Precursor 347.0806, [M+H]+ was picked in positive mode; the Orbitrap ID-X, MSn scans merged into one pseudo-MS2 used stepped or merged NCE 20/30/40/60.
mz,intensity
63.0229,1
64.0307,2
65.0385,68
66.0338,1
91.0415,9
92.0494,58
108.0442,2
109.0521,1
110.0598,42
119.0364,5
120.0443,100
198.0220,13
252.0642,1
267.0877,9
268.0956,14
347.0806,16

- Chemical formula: C15H14N4O4S
- Can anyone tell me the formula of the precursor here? C15H15N4O4S+
- Assigned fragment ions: 268.0956 C14H12N4O2+, 267.0877 C14H11N4O2+, 198.0220 C8H8NO3S+, 120.0443 C7H6NO+, 119.0364 C7H5NO+, 92.0494 C6H6N+, 91.0415 C6H5N+
- Identify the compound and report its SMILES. Cc1noc2ncc(NC(=O)c3cccc(NS(C)(=O)=O)c3)cc12
